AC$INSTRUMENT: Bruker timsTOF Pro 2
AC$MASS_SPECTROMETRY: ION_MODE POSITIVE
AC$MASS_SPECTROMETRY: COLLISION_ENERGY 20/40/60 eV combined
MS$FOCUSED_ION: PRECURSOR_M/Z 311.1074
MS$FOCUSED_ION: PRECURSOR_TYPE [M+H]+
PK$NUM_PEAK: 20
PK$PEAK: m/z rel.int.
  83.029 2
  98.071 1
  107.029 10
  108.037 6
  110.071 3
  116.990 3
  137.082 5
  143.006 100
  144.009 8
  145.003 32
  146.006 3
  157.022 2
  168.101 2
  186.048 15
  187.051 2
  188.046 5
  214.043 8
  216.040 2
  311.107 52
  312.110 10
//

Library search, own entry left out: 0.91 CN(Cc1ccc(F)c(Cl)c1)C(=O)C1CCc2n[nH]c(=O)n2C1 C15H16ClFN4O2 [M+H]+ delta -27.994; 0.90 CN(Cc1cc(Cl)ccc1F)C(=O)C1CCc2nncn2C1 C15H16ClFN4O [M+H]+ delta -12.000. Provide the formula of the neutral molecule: C14H16ClFN4O. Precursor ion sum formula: C14H17ClFN4O+. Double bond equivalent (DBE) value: 8. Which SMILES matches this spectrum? Cc1n[nH]c(C2CN(Cc3cc(F)ccc3Cl)CCO2)n1.
